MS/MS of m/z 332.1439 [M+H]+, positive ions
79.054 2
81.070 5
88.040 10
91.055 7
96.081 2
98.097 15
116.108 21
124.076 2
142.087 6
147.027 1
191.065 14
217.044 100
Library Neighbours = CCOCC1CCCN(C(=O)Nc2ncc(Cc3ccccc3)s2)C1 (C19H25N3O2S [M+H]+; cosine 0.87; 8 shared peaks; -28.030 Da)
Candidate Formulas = C14H19F6NO (-1.4 ppm), C17H21N3O2S (+3.6 ppm), C12H27FNO4PS (-4.9 ppm), C14H25ClF3NS (+5.4 ppm); 52 CHNOPSFCl formulas within 10 ppm
Formula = C17H21N3O2S
Diagnostic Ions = 91.055 = benzyl/tropylium
Smiles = O=C(Nc1ncc(Cc2ccccc2)s1)N1CCCC(CO)C1
Instrument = Bruker timsTOF Pro 2
Collision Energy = 40 eV
Ccs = 180.9
